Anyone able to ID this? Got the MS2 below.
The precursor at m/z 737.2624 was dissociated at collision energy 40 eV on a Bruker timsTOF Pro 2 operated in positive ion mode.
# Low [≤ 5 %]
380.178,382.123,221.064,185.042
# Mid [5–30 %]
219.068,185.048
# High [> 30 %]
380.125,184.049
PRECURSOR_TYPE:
[2M+Na]+
Neutral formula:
C18H20ClN5O
Deduced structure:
O=C(Nc1ccc(C2CC2)nn1)N1CCN(c2ccccc2Cl)CC1
